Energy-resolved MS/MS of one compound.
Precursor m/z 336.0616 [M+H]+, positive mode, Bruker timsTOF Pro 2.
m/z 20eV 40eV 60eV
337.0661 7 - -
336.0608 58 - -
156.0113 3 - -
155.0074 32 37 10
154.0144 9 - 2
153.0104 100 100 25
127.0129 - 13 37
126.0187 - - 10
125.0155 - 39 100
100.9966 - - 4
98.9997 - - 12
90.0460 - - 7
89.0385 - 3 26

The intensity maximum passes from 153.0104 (C8H6ClO+) at low energy to 125.0155 (C7H6Cl+) at high energy.
1. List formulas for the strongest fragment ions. 153.0104 C8H6ClO+, 125.0155 C7H6Cl+, 89.0385 C7H5+
2. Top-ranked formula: C14H13ClF3NO3
3. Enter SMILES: Cc1cc(C(=O)N2CC(C(=O)O)C(C(F)(F)F)C2)ccc1Cl
4. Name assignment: (3S,4S)-1-(4-chloro-3-methylbenzoyl)-4-(trifluoromethyl)pyrrolidine-3-carboxylic acid
